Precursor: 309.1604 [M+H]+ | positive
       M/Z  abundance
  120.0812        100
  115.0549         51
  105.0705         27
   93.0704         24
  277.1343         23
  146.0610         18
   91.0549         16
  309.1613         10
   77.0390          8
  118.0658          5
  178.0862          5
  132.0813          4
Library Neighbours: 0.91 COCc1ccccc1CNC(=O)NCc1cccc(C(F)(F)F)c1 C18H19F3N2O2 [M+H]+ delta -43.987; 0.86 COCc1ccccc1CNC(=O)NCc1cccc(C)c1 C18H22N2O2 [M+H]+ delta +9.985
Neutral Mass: 308.1525
Formula: C19H20N2O2
Fragments: 277.1343 C18H17N2O+, 146.0610 C9H8NO+, 120.0812 C8H10N+, 115.0549 C9H7+, 105.0705 C8H9+, 93.0704 C7H9+, 91.0549 C7H7+, 77.0390 C6H5+
Neutral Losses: CH4O (methanol) to 277.1343
Rdbe: 11
Groups: methoxy, urea, benzene ring, alkyne
Smiles: COCc1ccccc1CNC(=O)NCC#Cc1ccccc1
Instrument: Bruker timsTOF Pro 2
Collision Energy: 20/40/60 eV combined
Ccs: 174.5
